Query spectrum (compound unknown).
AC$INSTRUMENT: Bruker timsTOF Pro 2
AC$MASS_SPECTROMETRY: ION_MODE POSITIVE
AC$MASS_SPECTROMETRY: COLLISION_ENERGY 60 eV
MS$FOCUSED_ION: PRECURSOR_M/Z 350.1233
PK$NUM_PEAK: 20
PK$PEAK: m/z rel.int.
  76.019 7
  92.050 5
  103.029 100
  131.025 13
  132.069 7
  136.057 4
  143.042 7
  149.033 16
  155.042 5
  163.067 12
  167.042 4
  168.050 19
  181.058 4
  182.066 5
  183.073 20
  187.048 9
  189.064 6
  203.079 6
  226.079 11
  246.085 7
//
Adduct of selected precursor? [M+H]+. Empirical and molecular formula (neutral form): C16H14F3N5O. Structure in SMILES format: N#Cc1ccc(C(=O)NCC2CCc3nc(C(F)(F)F)cn3C2)nc1.
